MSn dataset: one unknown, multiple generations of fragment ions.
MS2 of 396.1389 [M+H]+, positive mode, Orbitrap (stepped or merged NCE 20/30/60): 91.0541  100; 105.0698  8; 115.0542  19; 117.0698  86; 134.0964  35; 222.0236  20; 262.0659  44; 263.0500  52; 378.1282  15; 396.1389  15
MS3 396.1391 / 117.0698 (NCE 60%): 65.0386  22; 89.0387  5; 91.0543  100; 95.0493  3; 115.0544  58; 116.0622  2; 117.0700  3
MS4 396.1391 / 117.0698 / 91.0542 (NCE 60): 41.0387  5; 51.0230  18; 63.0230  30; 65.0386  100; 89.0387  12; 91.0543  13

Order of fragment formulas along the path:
C16H17F3N7O2+, minus C7H8F3N7O2 gives C9H9+, minus C2H2 gives C7H7+
formula: C16H16F3N7O2
smiles: Cc1nc(C(=O)NC(CO)Cc2ccccc2)nn1-c1n[nH]c(C(F)(F)F)n1
